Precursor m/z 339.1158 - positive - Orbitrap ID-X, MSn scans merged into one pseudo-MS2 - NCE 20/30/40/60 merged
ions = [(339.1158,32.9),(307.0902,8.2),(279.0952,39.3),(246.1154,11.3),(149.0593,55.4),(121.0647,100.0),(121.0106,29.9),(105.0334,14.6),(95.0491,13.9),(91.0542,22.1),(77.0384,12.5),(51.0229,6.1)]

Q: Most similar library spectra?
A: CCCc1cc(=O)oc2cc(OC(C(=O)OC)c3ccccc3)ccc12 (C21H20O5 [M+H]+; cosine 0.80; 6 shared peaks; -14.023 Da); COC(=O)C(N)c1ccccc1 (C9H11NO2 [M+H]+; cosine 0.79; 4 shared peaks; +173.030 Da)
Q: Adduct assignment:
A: [M+H]+
Q: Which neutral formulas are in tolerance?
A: C10H22Cl2F2N4O2 (-0.8 ppm), C19H18N2O2S (-1.1 ppm), C13H24Cl2N4S (-4.0 ppm); 39 CHNOPSFCl formulas within 5 ppm
Q: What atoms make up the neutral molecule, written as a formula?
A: C19H18N2O2S
Q: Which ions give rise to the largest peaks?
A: 307.0902 C18H15N2OS+, 279.0952 C17H15N2S+, 149.0593 C9H9O2+, 121.0647 C8H9O+, 121.0106 C7H5S+, 105.0334 C7H5O+, 91.0542 C7H7+, 77.0384 C6H5+
Q: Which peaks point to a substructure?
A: 91.0542 = benzyl/tropylium, 77.0384 = phenyl
Q: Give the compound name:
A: methyl [(3-cyano-5,6,7,8-tetrahydro-2-quinolinyl)sulfanyl](phenyl)acetate
Q: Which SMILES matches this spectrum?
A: COC(=O)C(Sc1nc2c(cc1C#N)CCCC2)c1ccccc1
